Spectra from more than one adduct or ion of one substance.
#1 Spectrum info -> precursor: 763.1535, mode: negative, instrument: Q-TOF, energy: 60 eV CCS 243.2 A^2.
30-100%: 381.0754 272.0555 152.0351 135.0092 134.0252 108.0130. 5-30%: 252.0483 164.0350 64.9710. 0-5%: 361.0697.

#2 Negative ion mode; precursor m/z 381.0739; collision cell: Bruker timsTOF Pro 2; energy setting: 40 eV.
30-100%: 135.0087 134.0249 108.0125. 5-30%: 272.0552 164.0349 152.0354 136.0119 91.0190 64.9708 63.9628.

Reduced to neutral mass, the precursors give 382.0804 from 763.1535 as [2M-H]-, 382.0812 from 381.0739 as [M-H]-.
formula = C14H17F3N2O5S
fragments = from the [M-H]- precursor, 152.0354 C7H6NO3-; 135.0087 C7H3O3-; 134.0249 C7H4NO2-; 108.0125 C2H6NO2S-; 91.0190 C6H3O-
smiles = CN(C)S(=O)(=O)C1CN(C(=O)c2c(O)cccc2O)CC1C(F)(F)F
name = rac-(3R,4R)-1-(2,6-dihydroxybenzoyl)-N,N-dimethyl-4-(trifluoromethyl)pyrrolidine-3-sulfonamide
